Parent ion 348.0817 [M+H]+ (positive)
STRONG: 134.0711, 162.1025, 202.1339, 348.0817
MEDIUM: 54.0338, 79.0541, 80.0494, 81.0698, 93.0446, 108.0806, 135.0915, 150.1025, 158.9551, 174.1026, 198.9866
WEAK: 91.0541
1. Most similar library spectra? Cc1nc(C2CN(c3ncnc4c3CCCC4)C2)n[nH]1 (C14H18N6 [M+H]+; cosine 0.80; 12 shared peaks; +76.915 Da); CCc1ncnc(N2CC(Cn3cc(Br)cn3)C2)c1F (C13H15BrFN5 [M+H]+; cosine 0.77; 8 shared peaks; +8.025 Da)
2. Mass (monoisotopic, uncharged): 347.0746
3. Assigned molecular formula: C15H18BrN5
4. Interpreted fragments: 202.1339 C12H16N3+; 162.1025 C9H12N3+; 134.0711 C7H8N3+
5. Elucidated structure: Brc1cnn(CC2CN(c3ncnc4c3CCCC4)C2)c1
6. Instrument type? Orbitrap ID-X, MSn scans merged into one pseudo-MS2
7. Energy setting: stepped or merged NCE 20/40/45/60
